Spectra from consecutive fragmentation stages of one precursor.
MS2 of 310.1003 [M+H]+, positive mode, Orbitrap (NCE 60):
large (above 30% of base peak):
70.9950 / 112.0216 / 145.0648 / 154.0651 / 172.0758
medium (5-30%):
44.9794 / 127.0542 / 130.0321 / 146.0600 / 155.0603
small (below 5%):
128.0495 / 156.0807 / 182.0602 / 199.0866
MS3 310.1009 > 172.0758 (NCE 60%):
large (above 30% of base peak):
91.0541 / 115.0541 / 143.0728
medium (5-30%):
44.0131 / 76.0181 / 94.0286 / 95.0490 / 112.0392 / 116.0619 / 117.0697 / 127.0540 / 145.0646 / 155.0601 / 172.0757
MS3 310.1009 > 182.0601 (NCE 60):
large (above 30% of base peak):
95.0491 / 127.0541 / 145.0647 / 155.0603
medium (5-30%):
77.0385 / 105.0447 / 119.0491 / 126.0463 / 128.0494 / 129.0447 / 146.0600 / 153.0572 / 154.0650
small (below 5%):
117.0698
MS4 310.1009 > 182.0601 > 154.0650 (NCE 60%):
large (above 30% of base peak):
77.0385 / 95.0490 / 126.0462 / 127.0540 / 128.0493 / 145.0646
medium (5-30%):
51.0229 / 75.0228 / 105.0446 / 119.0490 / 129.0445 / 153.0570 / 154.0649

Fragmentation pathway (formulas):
C17H16N3OS+ -(C5H8N2S)-> C12H8NO+ -(CO)-> C11H8N+
formula: C17H15N3OS
name: N-[(2-methyl-1,3-thiazol-4-yl)methyl]-5-phenylpyridine-3-carboxamide
smiles: Cc1nc(CNC(=O)c2cncc(-c3ccccc3)c2)cs1
